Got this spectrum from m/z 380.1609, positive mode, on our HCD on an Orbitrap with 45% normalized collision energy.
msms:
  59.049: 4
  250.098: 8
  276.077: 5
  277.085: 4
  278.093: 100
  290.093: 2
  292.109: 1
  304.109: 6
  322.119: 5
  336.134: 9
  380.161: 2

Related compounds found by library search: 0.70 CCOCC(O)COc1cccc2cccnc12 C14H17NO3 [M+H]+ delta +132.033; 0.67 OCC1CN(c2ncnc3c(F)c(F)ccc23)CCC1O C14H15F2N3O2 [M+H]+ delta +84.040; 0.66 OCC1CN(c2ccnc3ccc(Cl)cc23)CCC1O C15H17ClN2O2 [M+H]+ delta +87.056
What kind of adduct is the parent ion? [M+H]+
So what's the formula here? C21H21N3O4
Which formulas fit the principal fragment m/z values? 336.134 C19H18N3O3+; 322.119 C18H16N3O3+; 304.109 C18H14N3O2+; 278.093 C16H12N3O2+; 276.077 C16H10N3O2+; 250.098 C15H12N3O+; 59.049 C3H7O+
How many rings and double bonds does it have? 13
Translate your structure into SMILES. C#Cc1cccc(Nc2ncnc3cc(OCCOC)c(OCCO)cc23)c1
